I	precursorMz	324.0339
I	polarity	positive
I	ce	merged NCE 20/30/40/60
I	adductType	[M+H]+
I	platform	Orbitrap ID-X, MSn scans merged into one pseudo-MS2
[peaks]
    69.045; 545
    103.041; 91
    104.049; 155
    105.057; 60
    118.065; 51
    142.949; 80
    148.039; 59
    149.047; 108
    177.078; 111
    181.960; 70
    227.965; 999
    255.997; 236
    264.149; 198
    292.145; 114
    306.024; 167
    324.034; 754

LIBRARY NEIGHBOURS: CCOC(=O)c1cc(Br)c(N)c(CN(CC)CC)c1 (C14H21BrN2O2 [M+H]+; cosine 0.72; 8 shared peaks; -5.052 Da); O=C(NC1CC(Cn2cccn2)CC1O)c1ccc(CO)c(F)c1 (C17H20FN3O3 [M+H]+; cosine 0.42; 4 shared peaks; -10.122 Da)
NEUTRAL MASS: 323.0269
FORMULA: C13H14BrN3O2
FRAGMENTS: 306.024 C13H13BrN3O+, 255.997 C10H11BrNO2+, 227.965 C8H7BrNO2+, 104.049 C7H6N+, 69.045 C3H5N2+
RDBE: 8
SMILES: C(=O)(O)c1cc(Br)cc(NCCCn2ccnc2)c1
